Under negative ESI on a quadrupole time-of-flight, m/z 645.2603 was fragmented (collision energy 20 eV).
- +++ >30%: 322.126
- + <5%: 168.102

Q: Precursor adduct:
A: [2M-H]-
Q: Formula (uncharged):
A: C17H19F2NO3
Q: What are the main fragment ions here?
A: 322.126 C17H18F2NO3-, 168.102 C9H14NO2-
Q: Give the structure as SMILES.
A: O=C(O)C1CC2CCCCC2N1C(=O)Cc1cc(F)ccc1F
